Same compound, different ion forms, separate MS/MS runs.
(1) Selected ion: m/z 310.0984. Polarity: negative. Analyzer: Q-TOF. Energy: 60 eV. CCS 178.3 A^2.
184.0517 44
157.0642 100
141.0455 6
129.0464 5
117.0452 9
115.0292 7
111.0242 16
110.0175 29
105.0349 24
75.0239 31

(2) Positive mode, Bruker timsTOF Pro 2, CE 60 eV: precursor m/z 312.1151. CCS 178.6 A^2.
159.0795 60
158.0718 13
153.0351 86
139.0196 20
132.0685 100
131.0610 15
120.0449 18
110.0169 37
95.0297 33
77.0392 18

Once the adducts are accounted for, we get 311.1057 from 310.0984 as [M-H]-, 311.1078 from 312.1151 as [M+H]+.
formula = C17H14FN3O2
fragments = from the [M-H]- precursor, 184.0517 C10H6N3O-; 141.0455 C9H5N2-; 105.0349 C7H5O-; 75.0239 C6H3-
smiles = COc1ccc(C(=O)Nc2ccc(-c3ncc[nH]3)cc2)c(F)c1
name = 2-fluoro-N-[4-(1H-imidazol-2-yl)phenyl]-4-methoxybenzamide
